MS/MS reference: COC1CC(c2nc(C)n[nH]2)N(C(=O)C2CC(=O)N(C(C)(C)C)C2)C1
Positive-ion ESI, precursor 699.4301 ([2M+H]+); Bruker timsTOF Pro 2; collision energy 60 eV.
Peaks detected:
strong (>30%): 294.1563
medium (5-30%): 265.1326 262.1295 233.1046 185.0926 183.1240 156.0665 134.0717 110.0710
weak (<5%): 100.0749
CCS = 256.0
